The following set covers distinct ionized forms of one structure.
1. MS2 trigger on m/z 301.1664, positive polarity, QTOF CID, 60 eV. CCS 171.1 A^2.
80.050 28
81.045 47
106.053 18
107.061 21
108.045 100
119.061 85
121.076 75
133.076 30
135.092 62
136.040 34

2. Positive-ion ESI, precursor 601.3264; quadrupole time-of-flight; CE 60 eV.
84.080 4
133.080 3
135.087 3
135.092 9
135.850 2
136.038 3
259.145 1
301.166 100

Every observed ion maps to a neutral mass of 300.1591 from 301.1664 as [M+H]+; 300.1596 from 601.3264 as [2M+H]+.
1. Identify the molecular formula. C16H20N4O2
2. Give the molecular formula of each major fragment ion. from the [2M+H]+ precursor, 301.166 C16H21N4O2+, 135.092 C8H11N2+, 84.080 C5H10N+
3. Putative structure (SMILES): Cc1cc(C(=O)N(C)CC2CCc3nccn3C2)cc(O)n1
